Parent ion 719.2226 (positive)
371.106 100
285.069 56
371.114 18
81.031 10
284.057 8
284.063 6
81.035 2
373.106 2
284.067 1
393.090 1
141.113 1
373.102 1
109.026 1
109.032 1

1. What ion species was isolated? [2M+Na]+
2. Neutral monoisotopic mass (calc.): 348.1173
3. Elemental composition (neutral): C19H18F2O4
4. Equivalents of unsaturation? 10
5. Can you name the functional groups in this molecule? carboxylic acid; benzene ring
6. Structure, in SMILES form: CC(C)(Oc1cc2c(cc1-c1cccc(C(F)F)c1)CCO2)C(=O)O
7. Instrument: Bruker timsTOF Pro 2
8. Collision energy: 20/40/60 eV combined
9. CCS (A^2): 244.4
